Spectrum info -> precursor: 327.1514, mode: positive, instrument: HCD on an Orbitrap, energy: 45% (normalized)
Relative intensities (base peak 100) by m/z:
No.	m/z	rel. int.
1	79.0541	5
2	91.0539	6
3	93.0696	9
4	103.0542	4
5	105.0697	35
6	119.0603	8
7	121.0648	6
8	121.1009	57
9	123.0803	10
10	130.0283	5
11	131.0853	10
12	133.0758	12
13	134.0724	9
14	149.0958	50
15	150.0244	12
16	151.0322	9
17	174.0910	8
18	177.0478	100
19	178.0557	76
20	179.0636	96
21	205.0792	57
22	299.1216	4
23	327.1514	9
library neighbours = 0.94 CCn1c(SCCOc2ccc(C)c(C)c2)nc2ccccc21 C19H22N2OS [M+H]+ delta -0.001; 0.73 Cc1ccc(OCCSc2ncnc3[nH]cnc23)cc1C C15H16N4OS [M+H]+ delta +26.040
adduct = [M+H]+
candidate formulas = C10H22N4O8 (+1.1 ppm), C11H18N8O4 (-3.0 ppm), C13H27ClN2O3S (+3.2 ppm), C19H22N2OS (-3.6 ppm), C11H20F6N2O2 (+3.8 ppm); 22 CHNOPSFCl formulas within 5 ppm
formula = C19H22N2OS
smiles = Cc1ccc(Sc2ccccc2C(=O)N2CCN(C)CC2)cc1
name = 1-methyl-4-{2-[(4-methylphenyl)sulfanyl]benzoyl}piperazine
